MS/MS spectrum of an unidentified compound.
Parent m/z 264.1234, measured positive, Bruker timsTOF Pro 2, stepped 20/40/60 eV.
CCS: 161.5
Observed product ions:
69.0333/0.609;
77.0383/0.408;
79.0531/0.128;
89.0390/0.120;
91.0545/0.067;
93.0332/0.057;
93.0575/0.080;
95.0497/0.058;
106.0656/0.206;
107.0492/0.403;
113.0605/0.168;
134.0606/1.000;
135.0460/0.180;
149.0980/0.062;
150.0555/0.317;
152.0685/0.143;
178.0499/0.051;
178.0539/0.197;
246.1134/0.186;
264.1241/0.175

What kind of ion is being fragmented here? [M+H]+. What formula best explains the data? C14H17NO4. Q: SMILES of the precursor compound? Cc1ccc(C(=O)O)cc1NC(=O)CC1CCOC1.
